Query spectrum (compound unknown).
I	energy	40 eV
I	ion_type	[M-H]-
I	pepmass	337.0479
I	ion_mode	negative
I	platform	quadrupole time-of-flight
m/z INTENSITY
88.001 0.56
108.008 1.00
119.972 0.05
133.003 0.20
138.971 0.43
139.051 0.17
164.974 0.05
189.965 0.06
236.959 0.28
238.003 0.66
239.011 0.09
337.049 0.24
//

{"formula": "C12H13F3N2O4S", "groups": "ester, amide, thiazole, trifluoromethyl", "smiles": "CCOC(=O)c1nc(NC(=O)C2CCCO2)sc1C(F)(F)F"}
